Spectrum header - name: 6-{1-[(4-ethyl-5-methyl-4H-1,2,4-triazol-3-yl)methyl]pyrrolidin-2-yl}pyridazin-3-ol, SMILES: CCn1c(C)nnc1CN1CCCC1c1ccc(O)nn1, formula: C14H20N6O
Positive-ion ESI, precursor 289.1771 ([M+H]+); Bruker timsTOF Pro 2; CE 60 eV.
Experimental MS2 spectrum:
77.039, Intensität 8
79.042, Intensität 5
82.065, Intensität 9 C5H8N+
91.055, Intensität 8
92.050, Intensität 5
94.066, Intensität 14
97.040, Intensität 11 C4H5N2O+
104.050, Intensität 10 C7H6N+
106.053, Intensität 10 C6H6N2+
109.040, Intensität 7 C5H5N2O+
119.061, Intensität 8 C7H7N2+
121.077, Intensität 8 C7H9N2+
123.057, Intensität 8 C6H7N2O+
131.061, Intensität 5 C8H7N2+
134.048, Intensität 85
147.056, Intensität 100 C8H7N2O+
149.072, Intensität 79 C8H9N2O+
